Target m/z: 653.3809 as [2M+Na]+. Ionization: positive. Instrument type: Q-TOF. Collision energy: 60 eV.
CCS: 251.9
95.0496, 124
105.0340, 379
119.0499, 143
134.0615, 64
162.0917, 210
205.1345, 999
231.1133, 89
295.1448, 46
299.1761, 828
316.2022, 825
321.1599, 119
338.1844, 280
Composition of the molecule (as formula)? C18H25N3O2. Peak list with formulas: 338.1844 C18H25N3NaO2+; 299.1761 C18H23N2O2+; 205.1345 C12H17N2O+; 162.0917 C10H12NO+; 105.0340 C7H5O+. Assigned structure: NC1CC(CC(=O)N2CCCN(C(=O)c3ccccc3)CC2)C1.
